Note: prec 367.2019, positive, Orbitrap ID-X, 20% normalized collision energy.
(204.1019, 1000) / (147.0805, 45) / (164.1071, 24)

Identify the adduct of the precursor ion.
[M+H]+
Assigned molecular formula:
C22H26N2O3
Inferred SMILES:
CCC1Oc2cc(C(C)NCCc3ccc4c(c3)CCO4)ccc2NC1=O
